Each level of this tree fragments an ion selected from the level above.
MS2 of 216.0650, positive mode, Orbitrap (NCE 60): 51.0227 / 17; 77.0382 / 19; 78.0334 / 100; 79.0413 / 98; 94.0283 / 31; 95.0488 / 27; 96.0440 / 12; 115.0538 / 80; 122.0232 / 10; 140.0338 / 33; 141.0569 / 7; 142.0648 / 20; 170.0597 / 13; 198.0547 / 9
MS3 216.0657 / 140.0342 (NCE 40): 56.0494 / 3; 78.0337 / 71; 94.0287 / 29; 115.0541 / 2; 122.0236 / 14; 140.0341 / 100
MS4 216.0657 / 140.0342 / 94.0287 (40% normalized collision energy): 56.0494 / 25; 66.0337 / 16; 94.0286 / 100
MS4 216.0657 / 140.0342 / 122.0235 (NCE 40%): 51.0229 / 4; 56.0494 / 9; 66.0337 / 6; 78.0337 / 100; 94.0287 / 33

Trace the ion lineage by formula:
C12H10NO3+, minus C6H4 gives C6H6NO3+, minus CH2O2 gives C5H4NO+
C12H10NO3+, minus C6H4 gives C6H6NO3+, minus H2O gives C6H4NO2+
{"adduct": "[M+H]+", "formula": "C12H9NO3", "smiles": "O=C(O)c1ccncc1Oc1ccccc1"}
